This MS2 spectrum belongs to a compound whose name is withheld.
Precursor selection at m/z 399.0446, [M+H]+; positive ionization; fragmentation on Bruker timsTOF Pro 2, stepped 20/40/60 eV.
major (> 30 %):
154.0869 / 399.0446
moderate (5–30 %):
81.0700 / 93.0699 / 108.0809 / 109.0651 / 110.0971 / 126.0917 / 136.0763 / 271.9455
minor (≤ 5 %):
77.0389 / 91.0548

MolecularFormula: C16H16Cl2N4O2S. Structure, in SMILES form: O=C(Nc1nnc(-c2cc(Cl)cc(Cl)c2)s1)N1CCC2CCC(O)C21.
